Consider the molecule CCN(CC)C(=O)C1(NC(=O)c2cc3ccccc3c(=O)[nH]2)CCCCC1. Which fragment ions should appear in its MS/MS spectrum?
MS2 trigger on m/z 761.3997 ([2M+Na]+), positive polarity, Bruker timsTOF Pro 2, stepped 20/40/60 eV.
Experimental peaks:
291.1110 = 16 <C16H16N2NaO2+>; 319.1055 = 7 <C17H16N2NaO3+>; 392.1943 = 100 <C21H27N3NaO3+>; 761.3985 = 10
Ion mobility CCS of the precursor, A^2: 268.0
